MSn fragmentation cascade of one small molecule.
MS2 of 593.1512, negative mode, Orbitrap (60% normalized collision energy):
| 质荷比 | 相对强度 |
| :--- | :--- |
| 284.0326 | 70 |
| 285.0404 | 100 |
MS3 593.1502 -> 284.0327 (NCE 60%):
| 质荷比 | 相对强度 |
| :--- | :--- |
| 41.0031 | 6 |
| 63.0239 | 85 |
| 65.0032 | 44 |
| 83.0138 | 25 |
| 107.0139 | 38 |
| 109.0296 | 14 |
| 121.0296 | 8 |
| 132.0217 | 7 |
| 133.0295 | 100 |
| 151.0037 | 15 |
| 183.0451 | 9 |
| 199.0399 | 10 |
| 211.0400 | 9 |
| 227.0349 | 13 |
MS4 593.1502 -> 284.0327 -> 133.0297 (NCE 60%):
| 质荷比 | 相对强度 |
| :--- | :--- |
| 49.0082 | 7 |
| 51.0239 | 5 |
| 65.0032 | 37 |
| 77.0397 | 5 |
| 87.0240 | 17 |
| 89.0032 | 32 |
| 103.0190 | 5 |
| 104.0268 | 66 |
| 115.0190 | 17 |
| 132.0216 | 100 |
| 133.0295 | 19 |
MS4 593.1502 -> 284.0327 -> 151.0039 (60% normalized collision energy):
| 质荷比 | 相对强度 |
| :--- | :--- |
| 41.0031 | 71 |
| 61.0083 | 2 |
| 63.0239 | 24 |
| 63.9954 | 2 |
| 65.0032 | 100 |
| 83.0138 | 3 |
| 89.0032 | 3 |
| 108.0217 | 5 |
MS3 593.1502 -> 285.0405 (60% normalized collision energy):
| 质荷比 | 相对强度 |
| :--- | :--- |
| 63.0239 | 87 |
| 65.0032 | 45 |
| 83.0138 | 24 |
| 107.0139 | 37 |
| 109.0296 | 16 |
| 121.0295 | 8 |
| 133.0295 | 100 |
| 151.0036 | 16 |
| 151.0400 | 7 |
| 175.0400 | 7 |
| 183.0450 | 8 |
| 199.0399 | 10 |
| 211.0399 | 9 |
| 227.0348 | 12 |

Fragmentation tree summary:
C27H29O15- -(C12H21O9)-> C15H8O6- -(C7H3O4)-> C8H5O2-
C27H29O15- -(C12H20O9)-> C15H9O6-
1. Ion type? [M-H]-
2. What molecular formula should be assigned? C27H30O15
3. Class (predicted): Flavonoids / Flavonoid glycosides
4. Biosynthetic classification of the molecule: Shikimates and Phenylpropanoids > Flavonoids
5. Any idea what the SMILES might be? CC1OC(OC2C(Oc3cc(O)c4c(=O)cc(-c5ccc(O)c(O)c5)oc4c3)OC(CO)C(O)C2O)C(O)C(O)C1O
6. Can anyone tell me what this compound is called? Lonicerin
